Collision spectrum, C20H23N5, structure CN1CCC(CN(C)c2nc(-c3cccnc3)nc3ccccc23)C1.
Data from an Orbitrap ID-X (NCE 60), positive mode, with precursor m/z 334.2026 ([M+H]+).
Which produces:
**Tall (30-100%)** 208.087 [C13H10N3+]
**Medium (5-30%)** 98.096 [C6H12N+],181.076 [C12H9N2+],55.054 [C4H7+],70.065 [C4H8N+],96.080 [C6H10N+]
**Short (0-5%)** 84.080 [C5H10N+],206.071 [C13H8N3+]
